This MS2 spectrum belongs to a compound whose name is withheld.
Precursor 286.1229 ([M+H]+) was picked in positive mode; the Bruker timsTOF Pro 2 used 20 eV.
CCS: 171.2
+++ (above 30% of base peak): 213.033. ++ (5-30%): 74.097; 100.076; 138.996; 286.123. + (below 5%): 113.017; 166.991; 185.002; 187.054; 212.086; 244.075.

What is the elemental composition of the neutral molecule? C12H19N3O3S. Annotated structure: CCOC(=O)Cc1csc(NC(=O)N(C)C(C)C)n1.
